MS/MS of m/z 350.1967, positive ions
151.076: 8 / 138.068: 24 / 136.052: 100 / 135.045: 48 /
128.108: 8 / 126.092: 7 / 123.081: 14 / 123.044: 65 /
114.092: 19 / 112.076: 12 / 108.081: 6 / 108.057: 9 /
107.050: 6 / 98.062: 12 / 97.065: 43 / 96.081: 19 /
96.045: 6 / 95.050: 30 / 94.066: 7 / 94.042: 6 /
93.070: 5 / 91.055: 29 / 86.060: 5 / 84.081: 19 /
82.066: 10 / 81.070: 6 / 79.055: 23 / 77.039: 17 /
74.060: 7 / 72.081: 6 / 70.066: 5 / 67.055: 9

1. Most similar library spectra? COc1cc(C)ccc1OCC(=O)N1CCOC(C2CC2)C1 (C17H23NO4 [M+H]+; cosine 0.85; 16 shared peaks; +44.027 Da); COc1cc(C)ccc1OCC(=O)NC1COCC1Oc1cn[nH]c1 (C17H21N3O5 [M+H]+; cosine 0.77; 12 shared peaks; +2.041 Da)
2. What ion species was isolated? [M+H]+
3. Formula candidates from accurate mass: C19H27NO5 (+1.4 ppm), C12H25ClFN9 (-3.2 ppm), C23H27NS (+8.6 ppm); 30 CHNOPSFCl formulas within 10 ppm
4. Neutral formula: C19H27NO5
5. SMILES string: COc1cc(C)ccc1OCC(=O)N1CC(C)OC2(CCOCC2)C1
6. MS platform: Bruker timsTOF Pro 2
7. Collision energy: 60 eV
8. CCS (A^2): 187.7
